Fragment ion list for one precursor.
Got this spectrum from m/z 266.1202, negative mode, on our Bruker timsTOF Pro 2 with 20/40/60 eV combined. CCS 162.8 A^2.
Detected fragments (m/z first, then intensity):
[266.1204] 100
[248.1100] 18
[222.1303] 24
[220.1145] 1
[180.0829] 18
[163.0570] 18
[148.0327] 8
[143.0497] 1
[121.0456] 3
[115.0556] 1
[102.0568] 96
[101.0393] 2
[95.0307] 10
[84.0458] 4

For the [M-H]- case the neutral comes to 266.1202 + 1.0073 = 267.1275 Da.
Accurate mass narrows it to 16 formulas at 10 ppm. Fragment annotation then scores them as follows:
C7H18FN7OS -1.1 ppm, 17%
C14H18FNO3 +1.5 ppm, 46%
C8H19FN5O2P +5.4 ppm, 38%
C7H15F2N7O2 +7.3 ppm, 31%
best_formula=C14H18FNO3 ppm_error=+1.5 rdbe=6
Peak-by-peak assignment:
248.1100 C14H15FNO2-, loss of water (H2O)
222.1303 C13H17FNO-, loss of carbon dioxide (CO2)
180.0829 C10H11FNO-, loss of C4H6O2
163.0570 C10H8FO-, loss of C4H9NO2
148.0327 C9H5FO-, loss of C5H12NO2
102.0568 C4H8NO2-, loss of C10H9FO
95.0307 C6H4F-, loss of C8H13NO3
Bond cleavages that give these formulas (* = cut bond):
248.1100 *C(=O)CCCNC(=O)CC(C)c1ccc(F)cc1
222.1303 *CCCNC(=O)CC(C)c1ccc(F)cc1
180.0829 *NC(=O)CC(C)c1ccc(F)cc1
163.0570 *C(=O)CC(C)c1ccc(F)cc1
Identity: 4-[3-(4-fluorophenyl)butanamido]butanoic acid, C14H18FNO3, structure CC(CC(=O)NCCCC(=O)O)c1ccc(F)cc1.
Chiral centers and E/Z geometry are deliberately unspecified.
